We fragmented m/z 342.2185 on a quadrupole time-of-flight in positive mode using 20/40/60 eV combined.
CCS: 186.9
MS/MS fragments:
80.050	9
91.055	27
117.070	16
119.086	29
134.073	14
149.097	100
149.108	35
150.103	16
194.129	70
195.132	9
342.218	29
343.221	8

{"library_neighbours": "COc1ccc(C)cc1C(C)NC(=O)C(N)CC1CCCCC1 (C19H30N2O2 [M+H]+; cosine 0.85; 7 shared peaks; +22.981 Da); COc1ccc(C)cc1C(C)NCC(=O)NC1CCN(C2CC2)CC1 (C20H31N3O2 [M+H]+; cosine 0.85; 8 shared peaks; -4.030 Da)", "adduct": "[M+H]+", "formula": "C20H27N3O2", "diagnostic_ions": "91.055 = benzyl/tropylium", "rdbe": "9", "smiles": "CCC(c1ccncc1)N(C)C(=O)NC(C)c1cc(C)ccc1OC"}
